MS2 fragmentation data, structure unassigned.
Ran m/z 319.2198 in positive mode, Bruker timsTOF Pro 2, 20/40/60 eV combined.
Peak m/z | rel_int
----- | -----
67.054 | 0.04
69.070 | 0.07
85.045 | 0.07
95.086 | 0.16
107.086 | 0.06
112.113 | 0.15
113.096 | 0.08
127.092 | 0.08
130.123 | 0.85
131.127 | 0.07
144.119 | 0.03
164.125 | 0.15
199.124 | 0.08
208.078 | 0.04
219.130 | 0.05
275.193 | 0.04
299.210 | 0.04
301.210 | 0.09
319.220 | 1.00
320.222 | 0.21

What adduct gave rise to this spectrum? [M+H]+
Molecular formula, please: C16H28F2N2O2
Candidate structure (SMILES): CC1CC(CNC(=O)NC(C)C2CCC(F)(F)CC2)C(C)O1
